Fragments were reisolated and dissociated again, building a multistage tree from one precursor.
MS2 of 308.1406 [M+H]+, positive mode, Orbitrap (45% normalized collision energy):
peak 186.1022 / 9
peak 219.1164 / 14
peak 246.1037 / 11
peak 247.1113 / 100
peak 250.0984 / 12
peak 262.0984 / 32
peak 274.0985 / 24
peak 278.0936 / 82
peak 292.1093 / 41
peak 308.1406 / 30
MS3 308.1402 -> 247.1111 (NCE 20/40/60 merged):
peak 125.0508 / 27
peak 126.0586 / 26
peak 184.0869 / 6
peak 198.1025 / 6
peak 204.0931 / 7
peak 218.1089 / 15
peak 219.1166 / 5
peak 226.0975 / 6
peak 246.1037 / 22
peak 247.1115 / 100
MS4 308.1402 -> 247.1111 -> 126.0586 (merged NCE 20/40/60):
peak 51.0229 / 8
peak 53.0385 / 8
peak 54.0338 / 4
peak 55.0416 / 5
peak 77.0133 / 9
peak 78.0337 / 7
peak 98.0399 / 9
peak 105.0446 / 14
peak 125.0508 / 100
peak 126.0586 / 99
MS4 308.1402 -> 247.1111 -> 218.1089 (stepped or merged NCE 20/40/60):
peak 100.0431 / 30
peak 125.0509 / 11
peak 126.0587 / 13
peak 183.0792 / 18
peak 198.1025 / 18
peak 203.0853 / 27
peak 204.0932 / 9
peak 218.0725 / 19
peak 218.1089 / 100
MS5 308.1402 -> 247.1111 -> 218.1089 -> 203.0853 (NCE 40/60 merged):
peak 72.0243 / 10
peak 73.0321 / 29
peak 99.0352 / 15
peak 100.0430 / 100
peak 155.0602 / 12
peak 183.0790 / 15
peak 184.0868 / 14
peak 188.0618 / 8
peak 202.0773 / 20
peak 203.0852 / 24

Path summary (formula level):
C15H19FN3O3+ -(C2H5O2)-> C13H14FN3O+ -(C7H7NO)-> C6H7FN2+
C15H19FN3O3+ -(C2H5O2)-> C13H14FN3O+ -(CHO)-> C12H13FN3+ -(CH3)-> C11H10FN3+
Elemental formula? C15H18FN3O3. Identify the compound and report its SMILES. CCc1ncnc(Nc2cc(OC)c(OC)c(OC)c2)c1F. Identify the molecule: 6-Ethyl-5-fluoro-N-(3,4,5-trimethoxyphenyl)pyrimidin-4-amine.
